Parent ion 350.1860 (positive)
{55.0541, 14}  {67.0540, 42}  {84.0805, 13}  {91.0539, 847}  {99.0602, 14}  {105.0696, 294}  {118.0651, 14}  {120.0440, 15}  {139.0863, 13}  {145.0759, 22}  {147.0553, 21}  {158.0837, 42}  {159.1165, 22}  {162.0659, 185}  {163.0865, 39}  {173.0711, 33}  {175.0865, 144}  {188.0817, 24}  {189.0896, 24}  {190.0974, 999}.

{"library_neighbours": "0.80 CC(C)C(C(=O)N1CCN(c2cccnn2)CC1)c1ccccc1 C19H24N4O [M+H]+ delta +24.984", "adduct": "[M+H]+", "formula": "C21H23N3O2", "fragments": "190.0974 C10H12N3O+, 162.0659 C8H8N3O+, 158.0837 C10H10N2+, 91.0539 C7H7+", "smiles": "c1(C)cc(=O)c(-c2noc(C(c3ccccc3)C(C)C)n2)c2n1CCC2", "instrument": "Orbitrap ID-X", "collision_energy": "60% (normalized)"}
